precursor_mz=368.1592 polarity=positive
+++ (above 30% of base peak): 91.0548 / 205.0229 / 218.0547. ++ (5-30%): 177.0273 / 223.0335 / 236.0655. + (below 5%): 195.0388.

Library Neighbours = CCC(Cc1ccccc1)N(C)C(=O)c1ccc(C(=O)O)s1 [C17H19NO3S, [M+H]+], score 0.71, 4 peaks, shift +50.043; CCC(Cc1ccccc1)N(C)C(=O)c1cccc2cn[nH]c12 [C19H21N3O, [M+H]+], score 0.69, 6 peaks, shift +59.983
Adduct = [M+H]+
Formula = C18H20F3N3O2
Fragments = 218.0547 C8H7F3N3O+, 205.0229 C7H4F3N2O2+, 177.0273 C6H4F3N2O+
Name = N-methyl-N-(1-phenylbutan-2-yl)-6-(2,2,2-trifluoroethoxy)pyridazine-3-carboxamide
Smiles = CCC(Cc1ccccc1)N(C)C(=O)c1ccc(OCC(F)(F)F)nn1
Instrument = Bruker timsTOF Pro 2
Collision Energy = 40 eV
Ccs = 177.8
